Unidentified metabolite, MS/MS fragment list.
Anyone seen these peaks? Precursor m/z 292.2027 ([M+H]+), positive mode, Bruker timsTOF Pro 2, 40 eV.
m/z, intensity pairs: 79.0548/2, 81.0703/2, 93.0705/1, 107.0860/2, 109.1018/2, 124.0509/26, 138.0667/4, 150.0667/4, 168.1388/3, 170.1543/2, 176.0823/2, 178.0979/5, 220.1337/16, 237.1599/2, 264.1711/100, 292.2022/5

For [M+H]+ the neutral molecule weighs 292.2027 - 1.0073 = 291.1954.
My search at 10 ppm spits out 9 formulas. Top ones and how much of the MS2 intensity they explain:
C9H25N9S +0.2 ppm, 71%
C13H26FN3O3 -1.4 ppm, 5%
C16H25N3O2 +2.6 ppm, 99%
C14H30NO3P -3.1 ppm, 7%
C11H26ClN7 +5.5 ppm, 85%
The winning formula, C16H25N3O2, shows a +2.6 ppm deviation and RDBE 6.
MS2 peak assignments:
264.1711 C14H22N3O2+, loss of ethylene (C2H4)
178.0979 C9H12N3O+, loss of C7H14O
150.0667 C7H8N3O+, loss of C9H18O
138.0667 C6H8N3O+, loss of C10H18O
124.0509 C5H6N3O+, loss of C11H20O
These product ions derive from CCOc1cc(N2CCC(C3CCOCC3)CC2)ncn1, molecular formula C16H25N3O2.
